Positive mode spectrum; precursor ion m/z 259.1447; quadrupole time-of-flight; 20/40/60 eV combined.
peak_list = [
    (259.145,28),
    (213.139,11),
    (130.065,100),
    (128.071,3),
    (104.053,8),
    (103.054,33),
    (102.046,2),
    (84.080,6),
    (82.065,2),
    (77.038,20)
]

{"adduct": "[M+H]+", "neutral_mass": "258.1368", "precursor_ion": "C15H19N2O2+", "fragments": "213.139 C14H17N2+, 130.065 C9H8N+, 103.054 C8H7+, 84.080 C5H10N+, 77.038 C6H5+", "neutral_losses": "CH2O2 (formic acid (or H2O + CO)) to 213.139", "diagnostic_ions": "77.038 = phenyl", "formula": "C15H18N2O2", "rdbe": "8", "groups": "carboxylic acid, tertiary amine, nitrile, benzene ring, pyrrolidine", "name": "1-[(3-cyano-4-methylphenyl)methyl]-2-methylpyrrolidine-2-carboxylic acid", "smiles": "Cc1ccc(CN2CCCC2(C)C(=O)O)cc1C#N"}
